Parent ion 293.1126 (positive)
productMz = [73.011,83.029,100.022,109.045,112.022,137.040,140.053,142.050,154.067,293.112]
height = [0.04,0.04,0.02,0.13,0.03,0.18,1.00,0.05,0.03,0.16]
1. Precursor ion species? [M+H]+
2. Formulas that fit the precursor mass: C17H21ClS (+0.3 ppm), C12H18F2N2O2S (-1.3 ppm), C9H16F4N2O4 (+2.4 ppm), C15H17FN2OS (+2.6 ppm), C9H17ClF4N4 (-8.4 ppm); 39 CHNOPSFCl formulas within 10 ppm
3. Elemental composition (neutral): C15H17FN2OS
4. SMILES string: c1(C)ccc(F)c(C(=O)NCC(C)c2nc(C)cs2)c1
5. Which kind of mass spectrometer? Bruker timsTOF Pro 2
6. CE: stepped 20/40/60 eV
7. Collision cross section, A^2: 165.9
